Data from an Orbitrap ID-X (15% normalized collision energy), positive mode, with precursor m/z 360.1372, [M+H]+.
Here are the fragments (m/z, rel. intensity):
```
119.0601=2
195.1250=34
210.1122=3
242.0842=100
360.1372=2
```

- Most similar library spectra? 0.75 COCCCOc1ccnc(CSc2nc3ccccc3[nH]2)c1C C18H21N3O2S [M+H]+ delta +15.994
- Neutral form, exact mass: 359.1304
- Molecular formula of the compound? C18H21N3O3S
- Annotated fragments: 242.0842 C11H16NO3S+; 195.1250 C11H17NO2+
- What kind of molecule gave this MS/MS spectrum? Sulfinylbenzimidazoles
- Detected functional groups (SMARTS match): methoxy, benzene ring, pyridine, imidazole
- In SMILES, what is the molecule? COCCCOc1ccnc(C[S+]([O-])c2nc3ccccc3[nH]2)c1C
- Structure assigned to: Rabeprazole
